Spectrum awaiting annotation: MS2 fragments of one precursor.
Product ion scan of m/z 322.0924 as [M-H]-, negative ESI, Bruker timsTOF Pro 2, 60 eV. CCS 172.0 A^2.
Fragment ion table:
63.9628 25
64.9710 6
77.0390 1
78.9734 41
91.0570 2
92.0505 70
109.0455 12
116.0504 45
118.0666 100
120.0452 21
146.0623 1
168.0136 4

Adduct [M-H]- -> M = 322.0924 + 1.0073 = 323.0997 Da
57 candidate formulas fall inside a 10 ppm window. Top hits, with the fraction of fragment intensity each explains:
C16H18FNO3S +1.7 ppm, 100%
C13H19F2NO4S -1.9 ppm, 100%
C10H19FN5O2PS +4.8 ppm, 100%
C9H15F2N7O2S +6.4 ppm, 100%
While C16H18FNO3S and C13H19F2NO4S explain an equal share of the peaks, the assignment goes to C16H18FNO3S (+1.7 ppm, RDBE 8).
Given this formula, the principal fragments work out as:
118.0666 C8H8N-, loss of C8H9FO3S
116.0504 C8H6N-, loss of C8H11FO3S
109.0455 C7H6F-, loss of C9H11NO3S
78.9734 HNO2S-, loss of C16H16FO
64.9710 HO2S-, loss of C16H16FNO
63.9628 O2S-, loss of C16H17FNO
Confirmed: O=S(=O)(Cc1ccccc1F)NC(CO)Cc1ccccc1 (C16H18FNO3S).
